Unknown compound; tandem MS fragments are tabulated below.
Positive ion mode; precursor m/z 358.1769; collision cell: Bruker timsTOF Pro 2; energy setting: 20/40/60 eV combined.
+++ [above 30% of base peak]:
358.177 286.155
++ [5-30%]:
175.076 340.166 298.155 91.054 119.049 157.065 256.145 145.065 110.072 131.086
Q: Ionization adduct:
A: [M+H]+
Q: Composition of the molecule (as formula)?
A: C19H23N3O4
Q: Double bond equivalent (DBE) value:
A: 10
Q: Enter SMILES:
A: Cc1nn(CCC(=O)O)c(C)c1NC(=O)c1cccc(C2CCOC2)c1
